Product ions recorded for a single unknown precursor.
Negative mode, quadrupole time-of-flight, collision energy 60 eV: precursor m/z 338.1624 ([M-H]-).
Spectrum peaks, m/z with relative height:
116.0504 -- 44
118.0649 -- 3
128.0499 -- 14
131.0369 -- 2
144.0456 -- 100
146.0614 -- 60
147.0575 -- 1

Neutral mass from [M-H]-: 338.1624 + 1.0073 = 339.1697 Da.
31 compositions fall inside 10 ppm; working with C18H21N5O2 (+0.4 ppm; RDBE 11).
So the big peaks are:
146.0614 C9H8NO-, loss of C9H12N4O
144.0456 C9H6NO-, loss of C9H14N4O
128.0499 C9H6N-, loss of C9H14N4O2
116.0504 C8H6N-, loss of C10H14N4O2
Structural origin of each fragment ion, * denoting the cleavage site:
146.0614 *C1CC(=O)Nc2ccccc21
144.0456 *C1CC(=O)Nc2ccccc21
Structure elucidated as O=C1CC(C(=O)NCc2nnc3n2CCCCC3)c2ccccc2N1; its formula is C18H21N5O2.
